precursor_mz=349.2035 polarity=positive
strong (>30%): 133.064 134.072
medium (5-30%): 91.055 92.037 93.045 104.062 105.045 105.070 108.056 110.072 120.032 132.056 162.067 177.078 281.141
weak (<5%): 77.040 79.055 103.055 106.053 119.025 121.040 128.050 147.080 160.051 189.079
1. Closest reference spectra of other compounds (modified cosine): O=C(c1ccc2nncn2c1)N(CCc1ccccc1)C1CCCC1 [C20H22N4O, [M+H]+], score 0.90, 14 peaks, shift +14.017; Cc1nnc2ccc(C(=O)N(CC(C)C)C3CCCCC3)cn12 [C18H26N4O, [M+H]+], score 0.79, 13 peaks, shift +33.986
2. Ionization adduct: [M+H]+
3. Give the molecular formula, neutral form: C21H24N4O
4. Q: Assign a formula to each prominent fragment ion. 281.141 C16H17N4O+, 162.067 C8H8N3O+, 134.072 C7H8N3+, 133.064 C9H9O+, 132.056 C7H6N3+, 105.070 C8H9+, 104.062 C8H8+, 91.055 C7H7+
5. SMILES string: Cc1nnc2ccc(C(=O)N(CCc3ccccc3)C3CCCC3)cn12
6. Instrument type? Bruker timsTOF Pro 2
7. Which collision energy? 60 eV
8. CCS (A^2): 184.0
